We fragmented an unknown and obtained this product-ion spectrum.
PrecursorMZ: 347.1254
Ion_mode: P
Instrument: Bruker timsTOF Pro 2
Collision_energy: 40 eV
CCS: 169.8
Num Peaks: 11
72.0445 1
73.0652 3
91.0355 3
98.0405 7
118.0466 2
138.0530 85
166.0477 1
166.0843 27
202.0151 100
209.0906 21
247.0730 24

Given [M+H]+, one obtains M = 347.1254 - 1.0073 = 346.1181 Da.
Q: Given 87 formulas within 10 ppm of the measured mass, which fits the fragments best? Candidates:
C11H19F4N4O2P -0.1 ppm, 100%
C10H15F5N6O2 +1.3 ppm, 100%
C12H21F3N2O4S +2.1 ppm, 100%
Coverage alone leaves C12H21F3N2O4S and C10H15F5N6O2 tied. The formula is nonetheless C12H21F3N2O4S (+2.1 ppm, RDBE 2).
Product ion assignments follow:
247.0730 C7H14F3N2O2S+, loss of C5H8O2
202.0151 C5H7F3NO2S+, loss of C7H15NO2
166.0843 C7H11F3N+, loss of C5H11NO4S
138.0530 C5H7F3N+, loss of C7H15NO4S
Everything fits S(=O)(=O)(C1CN(C(=O)C(O)C(C)C)CC1C(F)(F)F)N(C)C, a C12H21F3N2O4S molecule.
